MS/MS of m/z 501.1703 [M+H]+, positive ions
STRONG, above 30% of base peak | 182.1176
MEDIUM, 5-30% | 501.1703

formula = C25H26ClFN4O4
rdbe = 14
class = Diazanaphthalenes / Benzodiazines
name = Simotinib
smiles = COc1cc2ncnc(Nc3ccc(F)c(Cl)c3)c2cc1OCCN1CC2(CC2)C2(C1)OCCO2
instrument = Orbitrap ID-X
collision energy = NCE 20%
